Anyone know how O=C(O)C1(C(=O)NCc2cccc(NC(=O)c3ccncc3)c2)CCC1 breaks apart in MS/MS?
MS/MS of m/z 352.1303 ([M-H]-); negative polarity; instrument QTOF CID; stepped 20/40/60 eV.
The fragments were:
78.0350 (I=6) C5H4N-, 201.0669 (I=8) C11H9N2O2-, 226.0984 (I=7) C13H12N3O-, 229.0981 (I=17) C13H13N2O2-, 280.1088 (I=12) C16H14N3O2-, 308.1405 (I=100) C18H18N3O2-, 352.1291 (I=5) C19H18N3O4-
CCS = 182.2
